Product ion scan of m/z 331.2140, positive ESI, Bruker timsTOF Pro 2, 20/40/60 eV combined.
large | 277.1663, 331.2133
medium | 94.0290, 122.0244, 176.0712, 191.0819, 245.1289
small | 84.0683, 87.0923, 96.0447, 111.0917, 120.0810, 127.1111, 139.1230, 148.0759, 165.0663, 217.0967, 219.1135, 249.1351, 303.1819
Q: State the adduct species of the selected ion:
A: [M+H]+
Q: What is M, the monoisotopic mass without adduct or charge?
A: 330.2056
Q: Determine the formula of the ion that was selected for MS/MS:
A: C18H27N4O2+
Q: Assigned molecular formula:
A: C18H26N4O2
Q: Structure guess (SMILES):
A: O=C(c1ccnc(OC2CCC2)c1)N1CCC(N2CCNCC2)C1
